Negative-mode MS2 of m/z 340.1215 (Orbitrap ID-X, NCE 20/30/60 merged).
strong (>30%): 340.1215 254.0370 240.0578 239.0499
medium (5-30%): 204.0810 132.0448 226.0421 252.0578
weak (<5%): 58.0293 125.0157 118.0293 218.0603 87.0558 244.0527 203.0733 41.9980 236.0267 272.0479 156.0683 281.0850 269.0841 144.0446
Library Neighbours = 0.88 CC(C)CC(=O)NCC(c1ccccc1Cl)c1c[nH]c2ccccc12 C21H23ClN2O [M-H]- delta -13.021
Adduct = [M-H]-
Neutral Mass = 341.1295
Formula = C19H20ClN3O
Rdbe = 11
Groups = amide, secondary amine, benzene ring, indole, aryl chloride
Smiles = NC(=O)CCNCC(c1ccccc1Cl)c1c[nH]c2ccccc12
